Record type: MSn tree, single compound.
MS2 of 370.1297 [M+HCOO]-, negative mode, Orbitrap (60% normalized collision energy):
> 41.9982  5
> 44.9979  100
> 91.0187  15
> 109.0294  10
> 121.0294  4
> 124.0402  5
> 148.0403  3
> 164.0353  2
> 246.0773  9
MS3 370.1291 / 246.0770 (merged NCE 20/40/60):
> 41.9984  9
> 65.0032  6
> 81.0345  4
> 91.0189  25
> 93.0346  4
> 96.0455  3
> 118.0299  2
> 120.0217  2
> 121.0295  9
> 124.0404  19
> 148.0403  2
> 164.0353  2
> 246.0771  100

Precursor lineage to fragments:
C20H20NO6-, minus C7H8O2 gives C13H12NO4-
Q: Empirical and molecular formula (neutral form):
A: C19H19NO4
Q: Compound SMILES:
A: O=C(NCC(O)(c1ccccc1)C1CC1)c1ccc2c(c1)OCO2
